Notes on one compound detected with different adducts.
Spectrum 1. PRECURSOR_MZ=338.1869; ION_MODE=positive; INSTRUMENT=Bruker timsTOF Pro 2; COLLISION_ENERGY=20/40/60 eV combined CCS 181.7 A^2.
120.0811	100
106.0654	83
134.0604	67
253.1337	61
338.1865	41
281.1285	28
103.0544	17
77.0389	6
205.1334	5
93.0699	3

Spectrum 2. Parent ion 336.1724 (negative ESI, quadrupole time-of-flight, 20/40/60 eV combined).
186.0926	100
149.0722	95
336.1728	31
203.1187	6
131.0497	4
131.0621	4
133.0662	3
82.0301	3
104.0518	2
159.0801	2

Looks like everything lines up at 337.1796 from 338.1869 as [M+H]+, 337.1797 from 336.1724 as [M-H]- neutral.
Anyone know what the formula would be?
C20H23N3O2
Write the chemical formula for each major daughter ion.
from the [M-H]- precursor, 203.1187 C12H15N2O-; 186.0926 C12H12NO-; 149.0722 C8H9N2O-; 131.0621 C8H7N2-; 131.0497 C9H7O-
2D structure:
O=C(CCc1ccncc1)NC(Cc1ccccc1)C(=O)NC1CC1
